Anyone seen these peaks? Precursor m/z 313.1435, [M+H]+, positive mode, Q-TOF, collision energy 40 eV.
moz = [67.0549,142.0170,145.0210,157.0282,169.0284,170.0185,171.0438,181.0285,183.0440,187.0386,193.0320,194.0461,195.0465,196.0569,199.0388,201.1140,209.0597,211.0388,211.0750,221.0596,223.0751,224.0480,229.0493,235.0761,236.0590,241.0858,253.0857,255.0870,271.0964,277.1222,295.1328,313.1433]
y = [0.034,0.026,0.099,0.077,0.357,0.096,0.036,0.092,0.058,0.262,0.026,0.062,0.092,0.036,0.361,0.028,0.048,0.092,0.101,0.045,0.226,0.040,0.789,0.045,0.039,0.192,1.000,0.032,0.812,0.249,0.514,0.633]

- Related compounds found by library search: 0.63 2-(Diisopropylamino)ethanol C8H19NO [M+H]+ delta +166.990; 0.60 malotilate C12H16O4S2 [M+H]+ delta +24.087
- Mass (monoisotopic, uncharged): 312.1353
- Anyone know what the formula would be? C14H21ClN4O2
- Fragmentation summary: 295.1328 C14H20ClN4O+; 277.1222 C14H18ClN4+; 271.0964 C11H16ClN4O2+; 253.0857 C11H14ClN4O+; 229.0493 C8H10ClN4O2+; 223.0751 C10H12ClN4+; 199.0388 C7H8ClN4O+; 187.0386 C6H8ClN4O+
- Annotated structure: CC1CC(O)CN1c1ncc(Cl)c(N2CC(O)CC2C)n1
